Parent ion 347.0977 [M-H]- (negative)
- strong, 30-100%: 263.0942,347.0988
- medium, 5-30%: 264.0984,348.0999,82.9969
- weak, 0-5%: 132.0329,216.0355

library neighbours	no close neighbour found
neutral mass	348.1045
candidate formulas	C19H16N4OS (+1.4 ppm), C8H19ClF2N8OS (-2.7 ppm), C11H20N6O3S2 (+3.3 ppm); 98 CHNOPSFCl formulas within 10 ppm
formula	C19H16N4OS
fragments	263.0942 C15H11N4O-, 132.0329 C7H4N2O-, 82.9969 C4H3S-
rdbe	14
smiles	O=C(Nc1ccccc1NCc1cn2ccccc2n1)c1cccs1
instrument	Bruker timsTOF Pro 2
collision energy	20 eV
ccs	184.2
